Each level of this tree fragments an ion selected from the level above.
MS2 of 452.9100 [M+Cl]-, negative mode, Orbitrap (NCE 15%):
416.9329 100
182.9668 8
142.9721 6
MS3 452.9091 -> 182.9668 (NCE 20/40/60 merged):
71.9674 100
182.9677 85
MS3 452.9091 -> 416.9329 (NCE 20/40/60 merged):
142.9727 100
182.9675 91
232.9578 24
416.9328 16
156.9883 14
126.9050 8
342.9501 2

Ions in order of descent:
C14H12Cl2IN2OS- -(ClH)-> C14H11ClIN2OS-
FORMULA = C14H12ClIN2OS
SMILES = Cc1cc(I)cnc1NC(=O)CSc1ccc(Cl)cc1
